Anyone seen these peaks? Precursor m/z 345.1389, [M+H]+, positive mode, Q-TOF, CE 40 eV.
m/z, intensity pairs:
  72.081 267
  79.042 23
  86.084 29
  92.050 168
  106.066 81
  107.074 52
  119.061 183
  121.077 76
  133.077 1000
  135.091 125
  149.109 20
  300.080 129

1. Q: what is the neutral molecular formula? C17H20N4O2S
2. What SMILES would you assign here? CN(C)CCN(Cc1ccccn1)S(=O)(=O)c1cccc(C#N)c1
